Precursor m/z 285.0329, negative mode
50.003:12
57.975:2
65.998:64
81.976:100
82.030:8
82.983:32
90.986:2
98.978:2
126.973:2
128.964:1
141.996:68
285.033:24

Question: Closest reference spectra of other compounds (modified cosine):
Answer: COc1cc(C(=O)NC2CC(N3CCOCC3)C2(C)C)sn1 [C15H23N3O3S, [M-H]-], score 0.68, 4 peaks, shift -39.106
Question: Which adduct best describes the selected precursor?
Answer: [M-H]-
Question: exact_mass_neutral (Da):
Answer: 286.0412
Question: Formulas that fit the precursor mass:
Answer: C11H8F2N2O5 (+0.2 ppm), C11H14ClF3OS (-1.5 ppm), C14H10N2O3S (-3.6 ppm), C6H12ClFN6O2S (-4.6 ppm), C11H12Cl2N4O (+4.8 ppm); 27 CHNOPSFCl formulas within 5 ppm
Question: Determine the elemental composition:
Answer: C14H10N2O3S
Question: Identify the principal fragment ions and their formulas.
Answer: 141.996 C5H4NO2S-, 82.983 C3HNS-, 81.976 C3NS-
Question: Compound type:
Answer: Indoles and derivatives / Indolecarboxylic acids and derivatives
Question: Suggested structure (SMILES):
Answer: COC(=O)c1csc(C(=O)c2c[nH]c3ccccc23)n1
Question: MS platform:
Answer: Orbitrap ID-X, MSn scans merged into one pseudo-MS2
Question: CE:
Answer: merged NCE 20/30/40/60
